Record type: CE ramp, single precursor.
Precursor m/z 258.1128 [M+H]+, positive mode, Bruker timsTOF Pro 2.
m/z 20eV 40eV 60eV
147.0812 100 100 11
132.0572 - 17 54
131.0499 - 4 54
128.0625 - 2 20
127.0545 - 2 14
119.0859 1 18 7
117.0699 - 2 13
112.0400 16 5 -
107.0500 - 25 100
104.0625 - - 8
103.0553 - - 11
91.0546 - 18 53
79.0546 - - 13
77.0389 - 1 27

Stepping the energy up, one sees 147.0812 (C10H11O+) lose its lead to 107.0500 (C7H7O+).
- Give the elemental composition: C15H15NO3
- Predicted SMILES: O=C(NC1CCCc2c(O)cccc21)c1ccoc1
- Name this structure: N-(5-hydroxy-1,2,3,4-tetrahydronaphthalen-1-yl)furan-3-carboxamide
